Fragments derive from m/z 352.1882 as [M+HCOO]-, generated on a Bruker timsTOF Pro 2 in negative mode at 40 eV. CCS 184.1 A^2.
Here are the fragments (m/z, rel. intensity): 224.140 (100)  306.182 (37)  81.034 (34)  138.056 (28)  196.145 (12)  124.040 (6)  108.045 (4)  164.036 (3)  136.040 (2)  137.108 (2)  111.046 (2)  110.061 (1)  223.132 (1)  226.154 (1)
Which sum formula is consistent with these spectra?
C16H25N3O3
Structure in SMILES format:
Cc1occc1C(=O)NCC(=O)NCCN1CCCCC1C
